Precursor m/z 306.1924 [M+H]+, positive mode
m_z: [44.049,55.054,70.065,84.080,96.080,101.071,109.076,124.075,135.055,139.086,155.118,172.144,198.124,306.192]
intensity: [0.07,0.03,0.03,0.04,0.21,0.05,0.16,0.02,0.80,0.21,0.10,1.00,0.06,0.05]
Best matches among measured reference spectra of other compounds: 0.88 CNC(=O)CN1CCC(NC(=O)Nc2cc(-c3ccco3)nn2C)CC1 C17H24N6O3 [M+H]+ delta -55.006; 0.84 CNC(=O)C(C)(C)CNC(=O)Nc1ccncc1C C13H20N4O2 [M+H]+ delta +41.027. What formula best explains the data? C15H23N5O2. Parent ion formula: C15H24N5O2+. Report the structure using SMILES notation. N(C)C(=O)CN1CCC(NC(=O)Nc2ccnc(C)c2)CC1. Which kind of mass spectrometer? Orbitrap ID-X. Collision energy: merged NCE 15/20/60.
